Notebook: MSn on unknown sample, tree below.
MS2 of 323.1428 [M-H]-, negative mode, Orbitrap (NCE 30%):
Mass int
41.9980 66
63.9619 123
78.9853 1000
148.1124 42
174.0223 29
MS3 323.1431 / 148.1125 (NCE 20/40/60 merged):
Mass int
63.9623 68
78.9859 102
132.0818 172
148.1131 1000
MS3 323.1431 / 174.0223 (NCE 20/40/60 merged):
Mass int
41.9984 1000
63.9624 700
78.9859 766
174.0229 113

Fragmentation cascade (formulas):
C16H23N2O3S-, minus C6H9NO3S gives C10H14N-
C16H23N2O3S-, minus C10H15N gives C6H8NO3S-
Give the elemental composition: C16H24N2O3S. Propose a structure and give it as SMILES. CC(C)(C)c1ccc(NC(=O)N2CCC(S(C)(=O)=O)C2)cc1.
